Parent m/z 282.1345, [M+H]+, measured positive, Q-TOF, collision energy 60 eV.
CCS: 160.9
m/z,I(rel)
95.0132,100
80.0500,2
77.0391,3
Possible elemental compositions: C15H15N5O (-1.6 ppm), C14H19NO5 (+3.2 ppm), C13H20N3O2P (-7.4 ppm), C15H20FNOS (+8.0 ppm), C14H20ClN3O (-8.1 ppm); 17 CHNOPSFCl formulas within 10 ppm. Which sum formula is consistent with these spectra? C14H19NO5. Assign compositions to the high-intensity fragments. 95.0132 C5H3O2+. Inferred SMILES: CCOC1CC(NC(=O)c2ccco2)(C(=O)O)C1(C)C. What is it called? 3-ethoxy-1-(furan-2-amido)-2,2-dimethylcyclobutane-1-carboxylic acid.
